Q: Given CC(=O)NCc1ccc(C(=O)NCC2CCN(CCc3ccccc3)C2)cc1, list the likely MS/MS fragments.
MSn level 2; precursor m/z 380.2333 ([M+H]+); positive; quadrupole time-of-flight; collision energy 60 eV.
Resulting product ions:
- +++ (over 30%): 79.054 [C6H7+]; 89.039 [C7H5+]; 105.070 [C8H9+]; 106.065 [C7H8N+]; 134.060 [C8H8NO+]; 176.071 [C10H10NO2+]
- ++ (5 to 30%): 77.039 [C6H5+]; 91.054 [C7H7+]; 103.054 [C8H7+]; 105.034 [C7H5O+]; 107.049 [C7H7O+]; 116.050 [C8H6N+]; 130.066 [C9H8N+]; 148.076 [C9H10NO+]
- + (up to 5%): 118.042; 119.049 [C8H7O+]; 120.081 [C8H10N+]
